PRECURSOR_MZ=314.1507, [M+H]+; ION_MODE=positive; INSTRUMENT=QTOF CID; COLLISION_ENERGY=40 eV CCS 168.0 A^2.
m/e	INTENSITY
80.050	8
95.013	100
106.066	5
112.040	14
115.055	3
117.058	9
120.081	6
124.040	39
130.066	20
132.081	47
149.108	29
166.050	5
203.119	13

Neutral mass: 313.1426. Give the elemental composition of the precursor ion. C17H20N3O3+. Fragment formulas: 203.119 C12H15N2O+, 149.108 C9H13N2+, 132.081 C9H10N+, 130.066 C9H8N+, 124.040 C6H6NO2+, 117.058 C8H7N+, 112.040 C5H6NO2+, 95.013 C5H3O2+. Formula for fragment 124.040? C6H6NO2+. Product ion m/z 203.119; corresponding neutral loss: C5H5NO2. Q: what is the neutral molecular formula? C17H19N3O3. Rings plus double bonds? 10. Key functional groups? amide; pyridine; pyrrolidine; furan. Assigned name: N-{3-oxo-3-[2-(pyridin-3-yl)pyrrolidin-1-yl]propyl}furan-2-carboxamide. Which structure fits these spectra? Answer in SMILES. C(CNC(=O)c1ccco1)C(=O)N1CCCC1c1cccnc1.
